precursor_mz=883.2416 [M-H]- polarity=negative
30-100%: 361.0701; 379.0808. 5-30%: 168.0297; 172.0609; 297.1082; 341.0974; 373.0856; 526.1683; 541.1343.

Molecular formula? C41H44N2O20
Identify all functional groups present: ketone; phenol; alcohol; methoxy; nitro; carbamate; glycoside
Structure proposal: COc1cccc2c1C(=O)c1c(O)c3c(c(O)c1C2=O)CC(O)(C(C)=O)CC3OC1CC(NC(=O)OCc2ccc(OC3OC(CO)C(O)C(O)C3O)c([N+](=O)[O-])c2)C(O)C(C)O1
Name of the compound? Daun02
Which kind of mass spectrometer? Orbitrap ID-X
CE: NCE 15%
